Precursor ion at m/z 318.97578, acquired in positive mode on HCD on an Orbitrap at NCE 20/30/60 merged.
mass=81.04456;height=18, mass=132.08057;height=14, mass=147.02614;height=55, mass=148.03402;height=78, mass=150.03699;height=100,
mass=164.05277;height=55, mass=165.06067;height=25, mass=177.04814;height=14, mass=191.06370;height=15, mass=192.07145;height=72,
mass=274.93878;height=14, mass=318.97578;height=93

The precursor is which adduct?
[M+H]+
What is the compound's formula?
C10H11IN2S
Give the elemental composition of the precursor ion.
C10H12IN2S+
What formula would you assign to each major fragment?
192.07145 C10H12N2S+, 164.05277 C9H10NS+, 150.03699 C8H8NS+, 148.03402 C9H8S+, 147.02614 C9H7S+
What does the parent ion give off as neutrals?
I (an iodine radical) to 192.07145
List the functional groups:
thiophene
SMILES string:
Cc1sc(C)c(C2C=CNC=N2)c1I
